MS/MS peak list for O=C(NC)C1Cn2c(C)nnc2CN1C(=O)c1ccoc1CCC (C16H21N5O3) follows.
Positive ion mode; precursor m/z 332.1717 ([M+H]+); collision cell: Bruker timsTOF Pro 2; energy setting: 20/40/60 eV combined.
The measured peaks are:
peak_mz	Rel. Int.	label
77.039	25	C6H5+
79.055	92	C6H7+
80.026	25
81.034	48	C5H5O+
81.071	99	C6H9+
91.055	129	C7H7+
95.050	28	C6H7O+
96.056	80	C4H6N3+
108.021	36
109.029	146	C6H5O2+
109.066	62	C7H9O+
119.050	46	C8H7O+
137.060	972	C8H9O2+
150.092	29	C9H12NO+
178.087	33	C10H12NO2+
196.120	27	C8H14N5O+
237.124	35	C12H17N2O3+
273.135	23	C14H17N4O2+
301.131	277	C15H17N4O3+
332.173	999	C16H22N5O3+
Collision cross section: 179.7
